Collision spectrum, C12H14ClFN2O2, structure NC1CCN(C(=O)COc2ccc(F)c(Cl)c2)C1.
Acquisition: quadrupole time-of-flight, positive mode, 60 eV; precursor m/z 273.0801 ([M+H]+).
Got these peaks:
68.051 6
74.016 11
82.066 6
85.077 9
93.014 8
94.022 5
95.030 19
96.037 6
108.985 56
111.000 4
128.991 100
156.997 21
